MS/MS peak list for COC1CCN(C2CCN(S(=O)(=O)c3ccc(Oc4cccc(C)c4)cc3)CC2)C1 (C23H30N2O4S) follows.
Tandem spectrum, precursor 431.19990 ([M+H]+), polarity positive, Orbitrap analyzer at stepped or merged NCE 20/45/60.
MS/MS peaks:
mz,intensity
82.06501,12
155.08540,66
168.05695,14
199.07532,30
201.09102,12
211.08659,41
247.04221,100
431.19934,60
